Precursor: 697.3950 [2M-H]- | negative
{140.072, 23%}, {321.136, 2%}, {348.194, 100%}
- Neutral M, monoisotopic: 349.2002
- Formula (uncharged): C18H27N3O4
- Exercise: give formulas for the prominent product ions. 348.194 C18H26N3O4-; 140.072 C7H10NO2-
- Deduced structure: O=C(O)C1CC2CCC1N2C(=O)C1CCN(C(=O)N2CCCC2)CC1
- Instrument: Bruker timsTOF Pro 2
- CE: 20/40/60 eV combined
- CCS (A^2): 257.0
